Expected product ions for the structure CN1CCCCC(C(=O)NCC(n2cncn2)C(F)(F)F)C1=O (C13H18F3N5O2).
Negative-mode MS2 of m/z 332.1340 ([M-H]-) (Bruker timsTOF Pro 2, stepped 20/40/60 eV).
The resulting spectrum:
68.0245 0.035,
83.0054 0.585,
103.0117 0.210,
110.0146 0.059,
110.0167 0.022,
126.0917 0.141,
130.0222 1.000,
140.0267 0.024,
150.0286 0.038,
151.0872 0.453,
160.0318 0.127,
181.0975 0.060,
272.1135 0.101,
272.1193 0.052,
332.1345 0.656
